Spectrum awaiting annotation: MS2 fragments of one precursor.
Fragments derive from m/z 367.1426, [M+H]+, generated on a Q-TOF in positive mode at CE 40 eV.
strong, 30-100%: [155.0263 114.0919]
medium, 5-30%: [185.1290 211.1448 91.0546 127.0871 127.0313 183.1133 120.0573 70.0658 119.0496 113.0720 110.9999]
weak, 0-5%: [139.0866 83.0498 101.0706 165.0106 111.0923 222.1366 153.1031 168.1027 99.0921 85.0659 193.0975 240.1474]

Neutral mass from [M+H]+: 367.1426 - 1.0073 = 366.1353 Da.
Filtering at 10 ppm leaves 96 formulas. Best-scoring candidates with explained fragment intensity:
C10H23N8O3PS +0.5 ppm, 99%
C18H23ClN2O4 +1.9 ppm, 98%
C17H23N2O5P +2.4 ppm, 98%
C14H16F2N8O2 -3.0 ppm, 99%
Both C18H23ClN2O4 and C14H16F2N8O2 account for the product ions equally. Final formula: C18H23ClN2O4 (+1.9 ppm, RDBE 8).
Fragment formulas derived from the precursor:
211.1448 C11H19N2O2+, loss of C7H5ClO2
185.1290 C9H17N2O2+, loss of C9H7ClO2
155.0263 C8H8ClO+, loss of C10H16N2O3
114.0919 C6H12NO+, loss of C12H12ClNO3
91.0546 C7H7+, loss of C11H17ClN2O4
Thus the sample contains 2-(2-chlorophenoxy)-N-[1-(oxan-4-yl)-2-oxopyrrolidin-3-yl]propanamide (C18H23ClN2O4), drawn as CC(Oc1ccccc1Cl)C(=O)NC1CCN(C2CCOCC2)C1=O.
